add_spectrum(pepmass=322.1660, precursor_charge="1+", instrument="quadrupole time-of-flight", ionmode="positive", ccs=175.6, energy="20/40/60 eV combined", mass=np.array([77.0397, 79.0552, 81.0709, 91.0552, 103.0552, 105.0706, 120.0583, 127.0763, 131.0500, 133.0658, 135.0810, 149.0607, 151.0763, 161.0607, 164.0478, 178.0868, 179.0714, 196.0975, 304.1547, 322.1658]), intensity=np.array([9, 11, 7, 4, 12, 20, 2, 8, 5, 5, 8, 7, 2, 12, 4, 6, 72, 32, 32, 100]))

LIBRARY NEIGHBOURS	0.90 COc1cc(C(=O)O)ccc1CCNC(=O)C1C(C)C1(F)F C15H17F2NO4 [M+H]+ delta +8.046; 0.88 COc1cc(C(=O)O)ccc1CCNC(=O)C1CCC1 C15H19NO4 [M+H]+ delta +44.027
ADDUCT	[M+H]+
CANDIDATE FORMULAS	C18H27NS2 (+0.7 ppm), C17H23NO5 (+3.4 ppm), C10H20FN7O4 (+8.2 ppm), C8H22F3N7OS (+8.9 ppm); 26 CHNOPSFCl formulas within 10 ppm
FORMULA	C17H23NO5
SMILES	CC1CC(C(=O)NCCc2ccc(C(=O)O)cc2OC)CCO1
